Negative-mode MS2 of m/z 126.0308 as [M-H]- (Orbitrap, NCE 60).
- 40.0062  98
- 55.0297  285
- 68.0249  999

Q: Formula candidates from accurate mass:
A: C4H5N3O2 (-0.8 ppm)
Q: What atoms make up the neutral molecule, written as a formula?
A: C4H5N3O2
Q: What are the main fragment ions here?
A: 68.0249 C2H2N3-
Q: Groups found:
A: carboxylic acid
Q: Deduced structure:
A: c1nncn1CC(=O)O
